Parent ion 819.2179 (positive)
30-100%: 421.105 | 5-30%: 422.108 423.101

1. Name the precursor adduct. [2M+Na]+
2. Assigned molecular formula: C20H19ClN4O3
3. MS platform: Bruker timsTOF Pro 2
4. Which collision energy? 20 eV
5. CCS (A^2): 269.1
